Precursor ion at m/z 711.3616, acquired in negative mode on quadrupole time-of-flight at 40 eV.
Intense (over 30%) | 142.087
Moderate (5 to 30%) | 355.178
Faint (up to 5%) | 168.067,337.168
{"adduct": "[2M-H]-", "formula": "C19H24N4O3", "groups": "carboxylic acid, urea, benzene ring, pyrazole", "smiles": "c1ccccc1Cn1nc(C)cc1NC(=O)NC1CCC(C(=O)O)CC1"}
